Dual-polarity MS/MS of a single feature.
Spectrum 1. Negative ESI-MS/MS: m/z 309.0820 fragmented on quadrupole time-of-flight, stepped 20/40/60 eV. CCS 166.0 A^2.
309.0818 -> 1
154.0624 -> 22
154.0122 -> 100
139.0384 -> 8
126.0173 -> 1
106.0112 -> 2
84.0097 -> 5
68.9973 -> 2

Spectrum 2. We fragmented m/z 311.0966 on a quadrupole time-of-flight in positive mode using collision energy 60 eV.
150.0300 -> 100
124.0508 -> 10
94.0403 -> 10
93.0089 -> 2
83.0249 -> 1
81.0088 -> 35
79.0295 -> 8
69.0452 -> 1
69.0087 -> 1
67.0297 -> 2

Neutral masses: 310.0893 from 309.0820 as [M-H]-, 310.0893 from 311.0966 as [M+H]+.
Q: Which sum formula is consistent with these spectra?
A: C10H13F3N4O4
Q: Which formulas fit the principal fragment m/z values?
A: from the [M+H]+ precursor, 150.0300 C6H4N3O2+, 124.0508 C5H6N3O+, 94.0403 C4H4N3+, 81.0088 C3HN2O+, 79.0295 C4H3N2+
Q: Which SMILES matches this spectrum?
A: COC(=O)c1cc(NC(=O)NCC(O)C(F)(F)F)n(C)n1
